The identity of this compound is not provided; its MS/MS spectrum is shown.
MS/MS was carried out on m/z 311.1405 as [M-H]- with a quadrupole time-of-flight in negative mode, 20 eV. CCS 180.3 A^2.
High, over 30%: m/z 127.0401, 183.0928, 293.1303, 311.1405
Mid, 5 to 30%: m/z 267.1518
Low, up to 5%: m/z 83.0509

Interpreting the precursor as [M-H]- gives M = 311.1405 + 1.0073, i.e. 312.1478 Da.
37 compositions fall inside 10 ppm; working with C18H20N2O3 (+1.2 ppm; RDBE 10).
What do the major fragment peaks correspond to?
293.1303 C18H17N2O2-, loss of water (H2O)
267.1518 C17H19N2O-, loss of carbon dioxide (CO2)
183.0928 C12H11N2-, loss of C6H8O3
127.0401 C6H7O3-, loss of C12H12N2
83.0509 C5H7O-, loss of C13H12N2O2
Taken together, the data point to 2,2-dimethyl-3-{[2-methyl-5-(pyridin-4-yl)phenyl]carbamoyl}propanoic acid (C18H20N2O3; Cc1ccc(-c2ccncc2)cc1NC(=O)CC(C)(C)C(=O)O).
